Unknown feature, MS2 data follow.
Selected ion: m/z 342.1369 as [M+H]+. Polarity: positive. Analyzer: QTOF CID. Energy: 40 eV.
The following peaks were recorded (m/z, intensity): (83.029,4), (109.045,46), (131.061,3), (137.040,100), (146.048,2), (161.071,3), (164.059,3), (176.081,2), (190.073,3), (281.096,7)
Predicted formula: C17H16FN5O2. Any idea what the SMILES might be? c1cc(NC(=O)c2ccc(C)c(F)c2)cc(-n2nnnc2C)c1OC.
